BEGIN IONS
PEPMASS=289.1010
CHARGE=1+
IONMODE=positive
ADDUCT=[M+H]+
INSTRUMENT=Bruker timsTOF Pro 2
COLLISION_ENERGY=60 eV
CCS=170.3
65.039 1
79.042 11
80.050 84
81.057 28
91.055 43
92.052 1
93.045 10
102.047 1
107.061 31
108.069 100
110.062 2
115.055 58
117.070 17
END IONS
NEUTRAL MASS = 288.0932
DIAGNOSTIC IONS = 91.055 = benzyl/tropylium
FORMULA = C15H16N2O2S
SMILES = Cc1cnccc1NS(=O)(=O)c1ccc2c(c1)CCC2
NAME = N-(3-methylpyridin-4-yl)-2,3-dihydro-1H-indene-5-sulfonamide
